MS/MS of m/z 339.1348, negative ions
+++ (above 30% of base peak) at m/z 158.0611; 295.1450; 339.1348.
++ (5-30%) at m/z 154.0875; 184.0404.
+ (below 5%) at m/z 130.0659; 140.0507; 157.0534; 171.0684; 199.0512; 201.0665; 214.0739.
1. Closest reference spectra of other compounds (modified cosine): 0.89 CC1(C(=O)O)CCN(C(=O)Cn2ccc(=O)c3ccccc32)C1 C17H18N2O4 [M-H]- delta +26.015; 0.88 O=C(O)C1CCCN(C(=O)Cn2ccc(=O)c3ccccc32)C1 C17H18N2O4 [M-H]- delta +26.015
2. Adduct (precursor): [M-H]-
3. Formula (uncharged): C19H20N2O4
4. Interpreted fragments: 295.1450 C18H19N2O2-, 158.0611 C10H8NO-, 154.0875 C8H12NO2-
5. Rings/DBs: 11
6. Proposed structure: Cc1c(C(=O)N2CC3CCCC3(C(=O)O)C2)c(O)nc2ccccc12
7. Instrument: Bruker timsTOF Pro 2
8. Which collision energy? 20/40/60 eV combined
9. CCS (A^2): 180.8
